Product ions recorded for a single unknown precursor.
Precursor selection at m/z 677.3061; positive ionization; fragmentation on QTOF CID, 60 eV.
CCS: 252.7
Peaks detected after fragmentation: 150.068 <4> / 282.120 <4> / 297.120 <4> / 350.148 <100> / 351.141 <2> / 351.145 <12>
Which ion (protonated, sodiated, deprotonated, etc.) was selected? [2M+Na]+. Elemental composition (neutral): C18H21N3O3. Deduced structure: O=C(NCC1(O)Cc2ccccc2C1)c1c[nH]nc1C1CCOC1.
